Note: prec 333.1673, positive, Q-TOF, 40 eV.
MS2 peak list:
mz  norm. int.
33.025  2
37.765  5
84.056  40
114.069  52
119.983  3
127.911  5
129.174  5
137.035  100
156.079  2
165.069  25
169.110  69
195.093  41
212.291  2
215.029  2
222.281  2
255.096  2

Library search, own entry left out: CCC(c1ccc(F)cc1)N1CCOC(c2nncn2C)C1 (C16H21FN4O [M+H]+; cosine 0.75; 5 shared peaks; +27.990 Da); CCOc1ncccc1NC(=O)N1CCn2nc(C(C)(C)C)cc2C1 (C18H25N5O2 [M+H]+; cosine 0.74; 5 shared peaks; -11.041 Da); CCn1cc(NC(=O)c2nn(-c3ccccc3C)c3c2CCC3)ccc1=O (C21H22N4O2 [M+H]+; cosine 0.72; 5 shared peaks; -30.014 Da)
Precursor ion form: [M+H]+
What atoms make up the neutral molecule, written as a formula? C15H20N6O3
Write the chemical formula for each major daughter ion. 137.035 C6H5N2O2+; 84.056 C3H6N3+
The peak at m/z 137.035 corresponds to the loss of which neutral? C9H16N4O
Annotated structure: CCOc1ncccc1NC(=O)N1CCOC(c2nncn2C)C1
